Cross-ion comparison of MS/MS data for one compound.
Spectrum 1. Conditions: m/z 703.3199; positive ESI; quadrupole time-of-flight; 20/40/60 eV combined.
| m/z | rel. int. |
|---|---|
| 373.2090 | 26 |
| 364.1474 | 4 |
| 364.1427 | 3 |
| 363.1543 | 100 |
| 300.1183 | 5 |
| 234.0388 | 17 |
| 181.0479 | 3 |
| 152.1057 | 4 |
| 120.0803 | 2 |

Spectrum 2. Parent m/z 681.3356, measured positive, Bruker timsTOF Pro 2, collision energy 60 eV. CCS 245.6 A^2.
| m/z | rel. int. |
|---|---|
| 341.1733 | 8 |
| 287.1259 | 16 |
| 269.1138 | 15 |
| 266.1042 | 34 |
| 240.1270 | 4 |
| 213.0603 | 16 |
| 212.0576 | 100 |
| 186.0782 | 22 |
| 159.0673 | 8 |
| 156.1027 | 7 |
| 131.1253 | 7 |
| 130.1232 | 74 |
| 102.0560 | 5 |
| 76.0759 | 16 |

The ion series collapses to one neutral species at 340.1653 from 703.3199 as [2M+Na]+, 340.1642 from 681.3356 as [2M+H]+.
Which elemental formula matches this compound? C17H20N6O2. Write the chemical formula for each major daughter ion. from the [2M+H]+ precursor, 266.1042 C14H12N5O+, 212.0576 C10H6N5O+, 186.0782 C9H8N5+, 130.1232 C7H16NO+, 76.0759 C3H10NO+. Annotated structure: N#Cc1cccnc1-n1cc(NC(=O)N(CCCO)C2CCC2)cn1.
